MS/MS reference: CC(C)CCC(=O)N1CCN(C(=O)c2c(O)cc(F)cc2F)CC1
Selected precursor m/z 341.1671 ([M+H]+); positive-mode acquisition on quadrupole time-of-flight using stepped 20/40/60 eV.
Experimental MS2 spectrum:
m/z	rel_int	label
81.0709	9	C6H9+
87.0926	48	C4H11N2+
101.0202	4	C5H3F2+
157.0101	45	C7H3F2O2+
185.1653	27	C10H21N2O+
243.0943	100	C11H13F2N2O2+
341.1683	18	C17H23F2N2O3+
